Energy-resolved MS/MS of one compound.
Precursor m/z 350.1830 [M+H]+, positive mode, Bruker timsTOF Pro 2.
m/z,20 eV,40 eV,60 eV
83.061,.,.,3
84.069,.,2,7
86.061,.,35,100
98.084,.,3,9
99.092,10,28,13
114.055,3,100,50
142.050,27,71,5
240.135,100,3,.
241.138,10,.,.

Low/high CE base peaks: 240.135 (C11H18N3O3+) / 86.061 (C4H8NO+).
Fragments	240.135 C11H18N3O3+; 142.050 C6H8NO3+; 114.055 C5H8NO2+; 99.092 C5H11N2+; 86.061 C4H8NO+
Formula	C16H23N5O4
Smiles	CN1CCN(C(=O)CN2CCOCC2=O)CC1c1nc(C2CC2)no1
